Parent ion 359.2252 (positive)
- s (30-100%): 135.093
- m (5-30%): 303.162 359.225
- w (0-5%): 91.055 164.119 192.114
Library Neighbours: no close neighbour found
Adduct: [M+H]+
Neutral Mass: 358.2169
Formula: C20H27FN4O
Smiles: CC(C)(C)N(CC(=O)Nc1ccc(F)cc1)Cc1cc2n(n1)CCCC2
Instrument: Bruker timsTOF Pro 2
Collision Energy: stepped 20/40/60 eV
Ccs: 186.7
